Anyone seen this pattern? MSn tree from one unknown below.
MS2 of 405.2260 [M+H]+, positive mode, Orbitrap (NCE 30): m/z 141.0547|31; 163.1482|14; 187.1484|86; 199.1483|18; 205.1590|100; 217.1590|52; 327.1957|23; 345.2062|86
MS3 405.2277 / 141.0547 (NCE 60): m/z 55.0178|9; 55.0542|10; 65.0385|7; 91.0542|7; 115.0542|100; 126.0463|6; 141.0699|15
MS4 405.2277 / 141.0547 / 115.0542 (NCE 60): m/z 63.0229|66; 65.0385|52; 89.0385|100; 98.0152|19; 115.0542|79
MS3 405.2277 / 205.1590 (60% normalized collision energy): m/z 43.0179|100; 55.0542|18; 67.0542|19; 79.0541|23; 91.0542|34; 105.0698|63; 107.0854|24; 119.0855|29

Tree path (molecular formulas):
C23H33O6+, minus C16H24O3 gives C7H9O3+
C23H33O6+, minus C9H12O5 gives C14H21O+
What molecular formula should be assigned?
C23H32O6
What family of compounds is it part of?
Organoheterocyclic compounds / Naphthopyrans
Best-matching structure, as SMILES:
CC(=O)OC1CC(=O)C2(C)C3CC4=C(OC(C)CC4=O)OC3(C)CCC2C1(C)C
